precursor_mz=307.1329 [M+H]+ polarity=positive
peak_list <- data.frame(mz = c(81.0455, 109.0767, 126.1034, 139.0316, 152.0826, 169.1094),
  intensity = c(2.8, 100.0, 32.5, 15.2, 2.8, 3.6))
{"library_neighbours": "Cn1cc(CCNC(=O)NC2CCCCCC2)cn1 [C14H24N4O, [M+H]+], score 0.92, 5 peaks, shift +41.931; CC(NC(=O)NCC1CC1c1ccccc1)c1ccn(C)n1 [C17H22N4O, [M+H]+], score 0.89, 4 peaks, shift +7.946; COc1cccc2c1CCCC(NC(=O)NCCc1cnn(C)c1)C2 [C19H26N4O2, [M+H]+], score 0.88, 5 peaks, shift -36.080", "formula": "C15H19ClN4O", "fragments": "139.0316 C8H8Cl+; 126.1034 C6H12N3+; 109.0767 C6H9N2+", "rdbe": "8", "smiles": "CCn1ccc(CNC(=O)NC(C)c2ccc(Cl)cc2)n1", "instrument": "Bruker timsTOF Pro 2", "collision_energy": "20 eV", "ccs": "172.1"}
